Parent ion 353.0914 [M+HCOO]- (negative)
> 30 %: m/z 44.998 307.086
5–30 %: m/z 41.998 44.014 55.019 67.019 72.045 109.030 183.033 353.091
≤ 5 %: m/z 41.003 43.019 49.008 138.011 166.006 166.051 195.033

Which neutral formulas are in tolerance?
C15H17ClN2O3 (+1.4 ppm), C11H18F2N4S2 (-2.9 ppm), C11H10F2N8O (-4.4 ppm); 27 CHNOPSFCl formulas within 5 ppm
MolecularFormula:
C15H17ClN2O3
Which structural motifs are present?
alcohol, urea, benzene ring, furan, aryl chloride
Molecular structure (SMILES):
O=C(NCCC(O)c1ccco1)NCc1ccc(Cl)cc1
Instrument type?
Orbitrap ID-X, MSn scans merged into one pseudo-MS2
Which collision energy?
merged NCE 15/20/40/60
